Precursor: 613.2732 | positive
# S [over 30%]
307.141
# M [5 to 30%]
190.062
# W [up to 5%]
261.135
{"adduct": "[2M+H]+", "formula": "C14H18N4O4", "smiles": "Cc1[nH]c2ccnn2c(=O)c1CC(=O)NC(C(=O)O)C(C)C", "instrument": "Bruker timsTOF Pro 2", "collision_energy": "20 eV", "ccs": "220.8"}
